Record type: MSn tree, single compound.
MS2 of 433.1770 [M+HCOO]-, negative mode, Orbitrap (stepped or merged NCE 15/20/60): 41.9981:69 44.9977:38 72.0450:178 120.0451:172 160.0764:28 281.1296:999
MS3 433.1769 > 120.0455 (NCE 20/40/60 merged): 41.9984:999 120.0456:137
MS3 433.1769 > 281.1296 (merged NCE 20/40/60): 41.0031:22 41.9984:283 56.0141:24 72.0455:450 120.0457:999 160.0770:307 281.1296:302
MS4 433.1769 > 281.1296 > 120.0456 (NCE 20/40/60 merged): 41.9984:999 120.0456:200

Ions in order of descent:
C25H25N2O5- -(C18H19NO4)-> C7H6NO-
C25H25N2O5- -(C8H8O3)-> C17H17N2O2- -(C10H11NO)-> C7H6NO-
Suggest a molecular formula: C24H24N2O3. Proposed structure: Oc1ccc(CN(C)C(=O)CC(NC(=O)c2ccccc2)c2ccccc2)cc1.
